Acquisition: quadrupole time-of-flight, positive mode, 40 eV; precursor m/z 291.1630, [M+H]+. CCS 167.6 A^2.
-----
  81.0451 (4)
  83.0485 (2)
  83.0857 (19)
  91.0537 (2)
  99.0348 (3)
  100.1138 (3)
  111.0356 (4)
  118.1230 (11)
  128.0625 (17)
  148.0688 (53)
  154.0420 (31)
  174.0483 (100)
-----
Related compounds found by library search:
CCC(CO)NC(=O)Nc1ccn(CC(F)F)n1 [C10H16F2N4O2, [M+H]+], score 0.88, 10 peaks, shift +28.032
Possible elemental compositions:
C12H20F2N4O2 (+1.0 ppm), C14H26O4S (+1.9 ppm), C17H23ClN2 (+2.6 ppm), C15H27FS2 (+6.6 ppm), C14H23FO5 (+9.6 ppm); 16 CHNOPSFCl formulas within 10 ppm
Formula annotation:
C12H20F2N4O2
Functional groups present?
alcohol, urea, pyrazole
Structure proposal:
CC(C)(C)C(CO)NC(=O)Nc1ccn(CC(F)F)n1
